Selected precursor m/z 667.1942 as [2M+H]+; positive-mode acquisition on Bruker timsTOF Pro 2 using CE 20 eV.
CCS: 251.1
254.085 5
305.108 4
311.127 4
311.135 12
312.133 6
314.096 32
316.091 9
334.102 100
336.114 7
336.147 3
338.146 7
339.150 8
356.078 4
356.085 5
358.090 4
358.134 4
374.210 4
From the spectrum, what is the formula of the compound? C16H16FN3O2S.
